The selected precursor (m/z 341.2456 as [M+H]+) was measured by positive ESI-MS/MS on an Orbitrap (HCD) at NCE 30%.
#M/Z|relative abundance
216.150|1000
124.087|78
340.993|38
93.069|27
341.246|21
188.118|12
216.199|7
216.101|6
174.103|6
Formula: C19H28N6
Smiles: Cc1cc(C)nc(N2C3CCC2CC(n2cc(C(C)(C)C)nn2)C3)n1
